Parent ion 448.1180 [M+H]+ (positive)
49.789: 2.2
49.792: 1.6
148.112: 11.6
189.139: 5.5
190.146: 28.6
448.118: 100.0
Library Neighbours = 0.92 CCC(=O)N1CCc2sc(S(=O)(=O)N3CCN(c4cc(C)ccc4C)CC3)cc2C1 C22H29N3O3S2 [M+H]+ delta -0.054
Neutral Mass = 447.1109
Formula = C21H25N3O2S3
Precursor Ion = C21H26N3O2S3+
Name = 1-(2,3-DIMETHYLPHENYL)-4-{[2-METHYL-5-(2-METHYL-1,3-THIAZOL-4-YL)THIOPHEN-3-YL]SULFONYL}PIPERAZINE
Smiles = N1(S(=O)(=O)c2cc(-c3csc(C)n3)sc2C)CCN(c2cccc(C)c2C)CC1
Instrument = Orbitrap ID-X
Collision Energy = 20% (normalized)
